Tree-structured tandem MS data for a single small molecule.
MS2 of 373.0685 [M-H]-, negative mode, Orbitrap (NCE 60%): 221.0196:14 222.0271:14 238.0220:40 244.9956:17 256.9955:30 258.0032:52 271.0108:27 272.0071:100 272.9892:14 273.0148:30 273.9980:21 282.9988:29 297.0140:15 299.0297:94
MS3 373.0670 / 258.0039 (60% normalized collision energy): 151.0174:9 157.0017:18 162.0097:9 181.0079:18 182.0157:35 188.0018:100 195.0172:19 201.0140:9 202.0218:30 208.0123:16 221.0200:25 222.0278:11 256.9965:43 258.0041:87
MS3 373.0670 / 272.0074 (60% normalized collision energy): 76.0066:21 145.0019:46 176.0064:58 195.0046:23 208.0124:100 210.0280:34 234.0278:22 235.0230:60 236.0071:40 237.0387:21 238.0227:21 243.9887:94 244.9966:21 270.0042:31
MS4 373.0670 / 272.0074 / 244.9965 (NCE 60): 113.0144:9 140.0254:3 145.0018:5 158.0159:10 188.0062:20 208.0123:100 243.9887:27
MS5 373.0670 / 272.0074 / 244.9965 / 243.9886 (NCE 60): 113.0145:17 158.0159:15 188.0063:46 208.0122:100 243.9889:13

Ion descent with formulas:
C15H13ClF3N4O2-, minus C5H9NO2 gives C10H4ClF3N3-
Q: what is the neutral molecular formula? C15H14ClF3N4O2
Assigned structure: Cc1[nH]c2c(N3CCOC(CO)C3)c(C#N)c(C(F)(F)F)nc2c1Cl
